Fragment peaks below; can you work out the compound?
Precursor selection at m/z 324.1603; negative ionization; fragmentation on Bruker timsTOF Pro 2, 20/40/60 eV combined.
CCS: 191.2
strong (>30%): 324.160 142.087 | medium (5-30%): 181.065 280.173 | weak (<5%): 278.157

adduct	[M-H]-
precursor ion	C20H22NO3-
formula	C20H23NO3
smiles	O=C(O)CC1CCCN(C(=O)CCc2cccc3ccccc23)C1
name	2-{1-[3-(naphthalen-1-yl)propanoyl]piperidin-3-yl}acetic acid
